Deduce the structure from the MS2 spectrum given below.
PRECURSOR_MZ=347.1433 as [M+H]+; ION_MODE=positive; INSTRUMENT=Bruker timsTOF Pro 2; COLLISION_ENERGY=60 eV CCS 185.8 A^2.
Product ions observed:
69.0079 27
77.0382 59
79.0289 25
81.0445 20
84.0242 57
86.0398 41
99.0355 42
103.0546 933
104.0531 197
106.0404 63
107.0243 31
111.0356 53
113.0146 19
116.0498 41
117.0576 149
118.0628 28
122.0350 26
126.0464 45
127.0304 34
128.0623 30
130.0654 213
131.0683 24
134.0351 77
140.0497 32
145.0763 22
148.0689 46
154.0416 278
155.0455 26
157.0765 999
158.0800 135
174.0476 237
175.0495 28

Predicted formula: C16H16F2N6O. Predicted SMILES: O=C(NCc1ncc(-c2ccccc2)[nH]1)Nc1ccn(CC(F)F)n1.
